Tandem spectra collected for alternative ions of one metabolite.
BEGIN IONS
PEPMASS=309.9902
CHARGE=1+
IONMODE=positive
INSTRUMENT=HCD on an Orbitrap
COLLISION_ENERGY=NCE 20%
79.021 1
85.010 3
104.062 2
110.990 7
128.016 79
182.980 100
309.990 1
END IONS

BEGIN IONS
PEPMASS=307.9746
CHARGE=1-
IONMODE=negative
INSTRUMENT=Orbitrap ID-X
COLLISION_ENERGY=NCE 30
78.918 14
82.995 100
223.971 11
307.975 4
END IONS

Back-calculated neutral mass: 308.9829 from 309.9902 as [M+H]+, 308.9819 from 307.9746 as [M-H]-.
Molecular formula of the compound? C13H12BrNOS
Annotated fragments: from the [M+H]+ precursor, 182.980 C8H8Br+, 128.016 C5H6NOS+, 110.990 C5H3OS+
Output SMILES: CC(NC(=O)c1cccs1)c1ccc(Br)cc1
State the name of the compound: N-[1-(4-bromophenyl)ethyl]thiophene-2-carboxamide
